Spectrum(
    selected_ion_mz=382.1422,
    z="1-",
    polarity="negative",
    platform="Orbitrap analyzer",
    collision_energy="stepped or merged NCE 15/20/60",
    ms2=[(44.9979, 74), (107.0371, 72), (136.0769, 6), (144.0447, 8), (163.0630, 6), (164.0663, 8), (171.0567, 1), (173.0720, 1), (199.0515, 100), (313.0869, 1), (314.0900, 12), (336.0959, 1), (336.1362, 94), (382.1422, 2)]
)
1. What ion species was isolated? [M+HCOO]-
2. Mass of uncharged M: 337.1426
3. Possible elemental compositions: C12H19N9OS (+2.0 ppm), C13H24ClF4NO2 (+2.5 ppm), C9H17F6N7 (-2.9 ppm), C19H19N3O3 (+4.0 ppm); 26 CHNOPSFCl formulas within 5 ppm
4. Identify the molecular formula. C19H19N3O3
5. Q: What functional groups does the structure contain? urea; benzene ring; pyridine; furan
6. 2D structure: CCOc1ccc(NC(=O)NCc2ccnc(-c3ccco3)c2)cc1
